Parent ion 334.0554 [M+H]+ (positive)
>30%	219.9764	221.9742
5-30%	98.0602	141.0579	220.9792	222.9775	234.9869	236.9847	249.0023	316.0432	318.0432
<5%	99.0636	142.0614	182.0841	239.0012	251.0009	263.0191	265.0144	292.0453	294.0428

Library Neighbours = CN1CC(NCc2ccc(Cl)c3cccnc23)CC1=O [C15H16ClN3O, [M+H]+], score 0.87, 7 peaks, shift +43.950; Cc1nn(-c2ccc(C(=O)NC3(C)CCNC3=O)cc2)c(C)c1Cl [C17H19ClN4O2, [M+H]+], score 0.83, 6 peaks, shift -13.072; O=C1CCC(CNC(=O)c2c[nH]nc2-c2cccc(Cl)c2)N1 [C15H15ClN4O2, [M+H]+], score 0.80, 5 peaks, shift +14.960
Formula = C15H16BrN3O
Fragments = 316.0432 C15H15BrN3+; 234.9869 C10H8BrN2+; 219.9764 C10H7BrN+; 141.0579 C10H7N+; 98.0602 C5H8NO+
Smiles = O=C1CCN(Cc2cc(Br)cc3cccnc23)CCN1
Instrument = Bruker timsTOF Pro 2
Collision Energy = 40 eV
Ccs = 165.0
